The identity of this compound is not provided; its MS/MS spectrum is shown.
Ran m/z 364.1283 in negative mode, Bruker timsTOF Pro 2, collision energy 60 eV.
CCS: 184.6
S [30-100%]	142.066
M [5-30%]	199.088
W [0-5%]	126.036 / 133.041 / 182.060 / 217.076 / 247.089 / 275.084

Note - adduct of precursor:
[M-H]-
Which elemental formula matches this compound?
C18H18F3N3O2
Which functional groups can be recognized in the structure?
amide, secondary amine, benzene ring, pyrrolidine, trifluoromethyl
Can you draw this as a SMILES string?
O=C(CNC(=O)C1CNCC1C(F)(F)F)Nc1cccc2ccccc12
Compound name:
rac-N-(naphthalen-1-yl)-2-{[(3R,4R)-4-(trifluoromethyl)pyrrolidin-3-yl]formamido}acetamide
